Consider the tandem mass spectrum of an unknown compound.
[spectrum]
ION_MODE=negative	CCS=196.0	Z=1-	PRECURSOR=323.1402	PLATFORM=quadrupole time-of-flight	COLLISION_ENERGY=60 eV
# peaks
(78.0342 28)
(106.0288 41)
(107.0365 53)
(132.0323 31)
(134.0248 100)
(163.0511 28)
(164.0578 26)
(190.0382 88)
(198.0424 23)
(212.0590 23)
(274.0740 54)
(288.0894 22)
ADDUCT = [M-H]-
FORMULA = C19H20N2O3
SMILES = CNC(=O)c1cc(OC)ccc1NC(=O)C1CC1c1ccccc1
